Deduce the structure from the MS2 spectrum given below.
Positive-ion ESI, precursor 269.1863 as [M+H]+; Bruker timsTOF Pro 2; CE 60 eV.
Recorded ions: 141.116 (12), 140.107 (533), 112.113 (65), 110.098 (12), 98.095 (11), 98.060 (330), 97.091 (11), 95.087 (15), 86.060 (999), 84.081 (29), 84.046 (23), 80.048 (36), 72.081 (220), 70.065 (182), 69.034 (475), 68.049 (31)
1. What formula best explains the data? C14H24N2O3
2. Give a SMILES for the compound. CC(C)C(C(=O)NCC1CCCO1)N1CCCC1=O
